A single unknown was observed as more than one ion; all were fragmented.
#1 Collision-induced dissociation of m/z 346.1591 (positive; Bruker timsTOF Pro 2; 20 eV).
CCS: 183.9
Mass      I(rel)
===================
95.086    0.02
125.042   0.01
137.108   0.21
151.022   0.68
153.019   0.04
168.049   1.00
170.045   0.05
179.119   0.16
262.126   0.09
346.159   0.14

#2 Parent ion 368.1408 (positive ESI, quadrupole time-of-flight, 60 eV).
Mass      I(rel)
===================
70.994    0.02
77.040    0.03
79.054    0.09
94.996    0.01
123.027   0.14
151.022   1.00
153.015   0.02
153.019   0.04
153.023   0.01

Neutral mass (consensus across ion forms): 345.1518 from 346.1591 as [M+H]+, 345.1516 from 368.1408 as [M+Na]+
formula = C18H23N3O2S
fragments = from the [M+H]+ precursor, 262.126 C15H20NOS+, 179.119 C10H15N2O+, 168.049 C8H10NOS+, 151.022 C8H7OS+, 137.108 C8H13N2+
smiles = c1c(C(=O)NC2(c3noc(C)n3)CCCCCC2)sc2c1CCC2
